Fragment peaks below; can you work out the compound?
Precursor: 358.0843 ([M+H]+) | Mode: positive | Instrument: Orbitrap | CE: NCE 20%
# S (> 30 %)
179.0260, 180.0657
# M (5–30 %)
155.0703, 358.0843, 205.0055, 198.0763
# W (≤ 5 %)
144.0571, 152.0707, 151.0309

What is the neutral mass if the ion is [M+H]+? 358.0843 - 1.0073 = 357.0770 Da.
Of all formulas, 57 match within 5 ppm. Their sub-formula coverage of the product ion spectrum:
C19H16ClNO4 +0.7 ppm, 100%
C18H16NO5P +1.2 ppm, 100%
C9H14ClF2N7O4 +1.8 ppm, 100%
Fragment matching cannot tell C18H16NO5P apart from C19H16ClNO4; the correct formula is C19H16ClNO4 (+0.7 ppm, RDBE 12).
My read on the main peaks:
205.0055 C11H6ClO2+, loss of C8H11NO2
180.0657 C9H10NO3+, loss of C10H7ClO
179.0260 C10H8ClO+, loss of C9H9NO3
Which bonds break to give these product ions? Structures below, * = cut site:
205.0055 *C(=O)c1ccc(-c2ccc(Cl)cc2)o1
180.0657 *C(=O)Nc1cc(OC)cc(OC)c1
179.0260 *c1ccc(-c2ccc(Cl)cc2)o1
The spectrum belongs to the C19H16ClNO4 compound COc1cc(NC(=O)c2ccc(-c3ccc(Cl)cc3)o2)cc(OC)c1.
